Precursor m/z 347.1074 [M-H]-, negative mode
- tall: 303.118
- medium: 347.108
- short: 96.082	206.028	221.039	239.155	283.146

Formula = C17H20N2O4S
Smiles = CCC1C(C(=O)O)CCN1S(=O)(=O)c1c(C)ccc2cccnc12
Instrument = Bruker timsTOF Pro 2
Collision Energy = 20 eV
Ccs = 180.2
